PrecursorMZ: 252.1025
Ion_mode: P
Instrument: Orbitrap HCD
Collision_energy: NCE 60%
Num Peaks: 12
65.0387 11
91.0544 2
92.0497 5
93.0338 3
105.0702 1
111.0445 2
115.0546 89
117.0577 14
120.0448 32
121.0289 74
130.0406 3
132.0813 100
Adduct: [M+H]+. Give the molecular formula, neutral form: C16H13NO2. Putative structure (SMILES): Oc1ccccc1C1=NC2c3ccccc3CC2O1.
